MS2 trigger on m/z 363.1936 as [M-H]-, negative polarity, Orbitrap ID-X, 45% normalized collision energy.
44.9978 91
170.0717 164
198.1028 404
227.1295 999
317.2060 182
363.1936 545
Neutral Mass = 364.2012
Formula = C20H24N6O
Fragments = 227.1295 C13H15N4-, 198.1028 C12H12N3-, 170.0717 C10H8N3-
Smiles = CC(C)(C(=O)N1CCC(c2nc(-c3ccccc3)n[nH]2)CC1)c1cnc[nH]1
